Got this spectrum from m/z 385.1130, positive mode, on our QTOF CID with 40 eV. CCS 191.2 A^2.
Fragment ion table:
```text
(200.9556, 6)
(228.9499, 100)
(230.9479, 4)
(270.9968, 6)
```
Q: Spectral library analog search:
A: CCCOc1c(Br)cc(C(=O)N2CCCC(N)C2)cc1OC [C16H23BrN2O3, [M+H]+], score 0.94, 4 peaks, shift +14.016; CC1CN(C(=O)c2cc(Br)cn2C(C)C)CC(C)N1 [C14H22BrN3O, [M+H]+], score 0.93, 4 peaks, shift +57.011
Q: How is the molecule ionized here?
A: [M+H]+
Q: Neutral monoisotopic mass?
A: 384.1049
Q: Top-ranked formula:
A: C17H25BrN2O3
Q: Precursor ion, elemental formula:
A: C17H26BrN2O3+
Q: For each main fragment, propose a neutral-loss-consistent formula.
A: 270.9968 C11H12BrO3+, 228.9499 C8H6BrO3+, 200.9556 C7H6BrO2+
Q: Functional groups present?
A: amide, methoxy, secondary amine, benzene ring, piperidine, aryl bromide
Q: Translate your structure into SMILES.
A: CCCOc1c(Br)cc(C(=O)N2CCCC(NC)C2)cc1OC
Q: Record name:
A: 1-(3-bromo-5-methoxy-4-propoxybenzoyl)-N-methylpiperidin-3-amine
